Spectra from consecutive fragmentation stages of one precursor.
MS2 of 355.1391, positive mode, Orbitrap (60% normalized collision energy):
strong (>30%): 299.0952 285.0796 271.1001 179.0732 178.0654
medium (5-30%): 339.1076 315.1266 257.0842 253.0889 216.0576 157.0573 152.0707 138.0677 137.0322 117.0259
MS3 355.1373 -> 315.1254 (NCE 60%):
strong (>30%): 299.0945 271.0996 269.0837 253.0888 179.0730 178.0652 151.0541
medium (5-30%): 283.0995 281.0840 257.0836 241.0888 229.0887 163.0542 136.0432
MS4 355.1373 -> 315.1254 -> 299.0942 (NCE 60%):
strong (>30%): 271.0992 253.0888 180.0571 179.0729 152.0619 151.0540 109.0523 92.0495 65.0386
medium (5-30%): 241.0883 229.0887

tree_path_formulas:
C16H18F3N4O2+ -(F2H2)-> C16H16FN4O2+ -(CH4)-> C15H12FN4O2+
Precursor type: [M+H]+. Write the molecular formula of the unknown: C16H17F3N4O2. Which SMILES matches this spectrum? O(C)c1ccc(Nc2ncc(C(F)(F)F)c(NC3CC3)n2)cc1OC.
